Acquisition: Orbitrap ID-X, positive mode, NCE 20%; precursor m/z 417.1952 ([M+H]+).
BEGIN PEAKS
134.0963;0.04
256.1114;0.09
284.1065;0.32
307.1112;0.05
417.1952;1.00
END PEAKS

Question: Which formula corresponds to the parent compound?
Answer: C21H28N4O3S
Question: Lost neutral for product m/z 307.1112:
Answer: C6H10N2
Question: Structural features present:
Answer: amide; sulfonamide; benzene ring; piperidine; imidazole
Question: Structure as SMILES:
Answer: O=S(=O)(c1cn(C(C)C)cn1)N1CCC(C(=O)N2CCc3ccccc3C2)CC1
Question: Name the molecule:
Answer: 2-(1-{[1-(PROPAN-2-YL)-1H-IMIDAZOL-4-YL]SULFONYL}PIPERIDINE-4-CARBONYL)-1,2,3,4-TETRAHYDROISOQUINOLINE
